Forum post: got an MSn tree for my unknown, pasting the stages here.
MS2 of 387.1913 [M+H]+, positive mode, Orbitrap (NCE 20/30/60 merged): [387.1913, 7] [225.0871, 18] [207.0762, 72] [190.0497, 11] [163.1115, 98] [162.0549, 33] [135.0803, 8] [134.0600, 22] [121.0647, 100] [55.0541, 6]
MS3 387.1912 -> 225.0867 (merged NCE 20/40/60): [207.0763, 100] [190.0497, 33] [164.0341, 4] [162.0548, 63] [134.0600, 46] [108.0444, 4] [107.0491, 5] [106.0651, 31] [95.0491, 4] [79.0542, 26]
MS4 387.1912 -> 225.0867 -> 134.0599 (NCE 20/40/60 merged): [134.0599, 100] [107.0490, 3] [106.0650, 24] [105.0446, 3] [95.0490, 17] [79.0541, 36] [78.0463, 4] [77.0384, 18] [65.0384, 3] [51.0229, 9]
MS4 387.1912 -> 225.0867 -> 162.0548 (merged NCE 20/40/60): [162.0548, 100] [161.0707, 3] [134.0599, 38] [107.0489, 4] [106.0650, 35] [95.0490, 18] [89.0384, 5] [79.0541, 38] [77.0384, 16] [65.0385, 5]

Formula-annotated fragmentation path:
C21H27N2O5+ -(C11H14O)-> C10H13N2O4+ -(C2H5NO3)-> C8H8NO+
C21H27N2O5+ -(C11H14O)-> C10H13N2O4+ -(CH5NO2)-> C9H8NO2+
Formula:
C21H26N2O5
Record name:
Olodaterol
Structure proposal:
COc1ccc(CC(C)(C)NCC(O)c2cc(O)cc3c2OCC(=O)N3)cc1
